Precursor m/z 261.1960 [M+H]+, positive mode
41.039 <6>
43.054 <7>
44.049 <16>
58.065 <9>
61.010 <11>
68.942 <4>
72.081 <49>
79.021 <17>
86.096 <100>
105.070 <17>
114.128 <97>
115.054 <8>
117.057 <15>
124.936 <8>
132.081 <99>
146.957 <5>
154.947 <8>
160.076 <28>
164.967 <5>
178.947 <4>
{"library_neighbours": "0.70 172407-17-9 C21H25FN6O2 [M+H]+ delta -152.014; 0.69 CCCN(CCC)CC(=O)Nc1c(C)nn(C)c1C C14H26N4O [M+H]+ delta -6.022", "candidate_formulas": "C16H24N2O (-0.5 ppm), C13H25FN2O2 (-4.9 ppm)", "formula": "C16H24N2O", "fragments": "132.081 C9H10N+; 114.128 C7H16N+; 86.096 C5H12N+", "instrument": "Orbitrap ID-X", "collision_energy": "60% (normalized)"}
